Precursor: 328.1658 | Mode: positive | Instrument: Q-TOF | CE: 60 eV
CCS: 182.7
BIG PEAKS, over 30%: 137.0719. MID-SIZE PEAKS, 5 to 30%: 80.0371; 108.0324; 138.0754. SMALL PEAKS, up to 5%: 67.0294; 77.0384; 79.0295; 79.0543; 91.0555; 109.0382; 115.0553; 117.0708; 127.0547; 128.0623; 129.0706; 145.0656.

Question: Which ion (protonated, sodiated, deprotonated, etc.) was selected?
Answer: [M+H]+
Question: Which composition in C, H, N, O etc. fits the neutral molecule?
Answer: C18H21N3O3
Question: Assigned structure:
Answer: CCCc1cc(C(=O)N2CC(C(=O)O)C(c3ccccc3)C2)[nH]n1
